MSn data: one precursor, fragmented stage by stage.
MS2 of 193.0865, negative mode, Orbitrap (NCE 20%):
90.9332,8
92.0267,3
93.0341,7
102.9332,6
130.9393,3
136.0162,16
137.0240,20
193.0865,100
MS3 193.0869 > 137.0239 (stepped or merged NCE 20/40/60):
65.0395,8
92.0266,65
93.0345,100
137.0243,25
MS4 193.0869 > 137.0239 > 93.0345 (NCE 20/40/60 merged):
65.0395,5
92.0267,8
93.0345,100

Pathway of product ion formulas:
C11H13O3- -(C4H8)-> C7H5O3- -(CO2)-> C6H5O-
ADDUCT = [M-H]-
FORMULA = C11H14O3
SMILES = O(CCCC)C(=O)c1ccc(O)cc1
NAME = Butyl 4-hydroxybenzoate
